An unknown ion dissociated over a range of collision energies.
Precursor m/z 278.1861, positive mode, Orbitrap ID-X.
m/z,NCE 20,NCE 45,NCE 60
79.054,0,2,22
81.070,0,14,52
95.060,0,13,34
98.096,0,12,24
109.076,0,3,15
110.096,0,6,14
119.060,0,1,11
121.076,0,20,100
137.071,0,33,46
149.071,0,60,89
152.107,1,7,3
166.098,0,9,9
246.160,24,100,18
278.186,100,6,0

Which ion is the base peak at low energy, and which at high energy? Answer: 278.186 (C15H24N3O2+) and 121.076 (C7H9N2+), respectively.
- Which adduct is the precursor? [M+H]+
- What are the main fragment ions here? 246.160 C14H20N3O+; 149.071 C8H9N2O+; 137.071 C7H9N2O+; 121.076 C7H9N2+; 119.060 C7H7N2+; 110.096 C7H12N+; 109.076 C6H9N2+; 98.096 C6H12N+
- Which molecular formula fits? C15H23N3O2
- Resolved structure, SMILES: COC1(CNC(=O)C2CCc3nccn3C2)CCCC1
